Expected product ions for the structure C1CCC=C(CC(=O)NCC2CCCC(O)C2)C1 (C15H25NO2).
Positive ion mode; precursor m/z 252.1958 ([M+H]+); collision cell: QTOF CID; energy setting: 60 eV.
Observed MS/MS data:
<pre>
95.0861;100
67.0544;70
77.0388;37
81.0701;23
79.0531;22
93.0704;14
91.0538;14
80.0624;13
65.0363;5
80.0486;4
84.0468;4
</pre>
